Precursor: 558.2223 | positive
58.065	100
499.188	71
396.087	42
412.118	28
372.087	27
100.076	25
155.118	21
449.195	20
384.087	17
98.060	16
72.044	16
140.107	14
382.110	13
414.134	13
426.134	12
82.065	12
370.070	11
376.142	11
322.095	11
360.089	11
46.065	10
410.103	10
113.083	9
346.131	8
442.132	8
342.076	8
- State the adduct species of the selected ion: [M+H]+
- Mass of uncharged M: 557.2153
- Molecular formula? C26H32ClN7O5
- Elucidated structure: CNC(=O)COc1cc2cc(Nc3nc(N4CCC(C(=O)N(C)C)CC4)ncc3Cl)cc(OC)c2n(C)c1=O
- Instrument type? Orbitrap ID-X
- CE: NCE 60%
